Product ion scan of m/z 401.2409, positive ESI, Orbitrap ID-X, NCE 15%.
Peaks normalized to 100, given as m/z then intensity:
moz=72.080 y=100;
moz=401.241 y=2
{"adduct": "[M+H]+", "candidate_formulas": "C19H28N8O2 (+0.3 ppm), C14H31F3N8S (-2.1 ppm), C24H30F2N2O (+2.5 ppm), C14H28F4N8O (+3.5 ppm); 28 CHNOPSFCl formulas within 5 ppm", "formula": "C19H28N8O2", "precursor_ion": "C19H29N8O2+", "fragments": "72.080 C4H10N+", "smiles": "CCCCNc1nc(N)c2[nH]c(=O)n(Cc3ccc(OCCN(C)C)nc3)c2n1"}
